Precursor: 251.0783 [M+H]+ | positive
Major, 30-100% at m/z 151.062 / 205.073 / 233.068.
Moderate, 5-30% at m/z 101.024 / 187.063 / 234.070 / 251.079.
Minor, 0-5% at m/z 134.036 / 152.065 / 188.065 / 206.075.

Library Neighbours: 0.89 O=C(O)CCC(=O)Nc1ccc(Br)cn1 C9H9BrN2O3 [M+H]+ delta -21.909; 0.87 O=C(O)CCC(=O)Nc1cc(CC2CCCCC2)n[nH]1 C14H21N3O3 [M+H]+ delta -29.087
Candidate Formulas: C10H10N4O4 (+3.3 ppm), C10H18O3S2 (+5.1 ppm), C8H7FN8O (-6.6 ppm), C10H10F4N2O (-7.6 ppm); 20 CHNOPSFCl formulas within 10 ppm
Formula: C10H10N4O4
Fragments: 233.068 C10H9N4O3+; 205.073 C9H9N4O2+; 187.063 C9H7N4O+; 151.062 C6H7N4O+; 101.024 C4H5O3+
Smiles: C(=O)(CCC(=O)O)Nc1ccc2[nH]c(=O)[nH]c2n1
Instrument: Bruker timsTOF Pro 2
Collision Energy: 20 eV
